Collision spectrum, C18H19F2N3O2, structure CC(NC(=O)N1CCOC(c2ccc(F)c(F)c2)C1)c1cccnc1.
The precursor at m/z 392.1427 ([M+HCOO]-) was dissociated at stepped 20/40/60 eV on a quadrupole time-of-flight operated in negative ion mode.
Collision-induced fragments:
113.022/0.04 [C6H3F2-],141.016/0.04 [C7H3F2O-],158.061/0.32 [C10H8NO-],168.063/0.24 [C9H8F2N-],178.065/0.03,198.074/0.60 [C10H10F2NO-],346.137/1.00 [C18H18F2N3O2-]
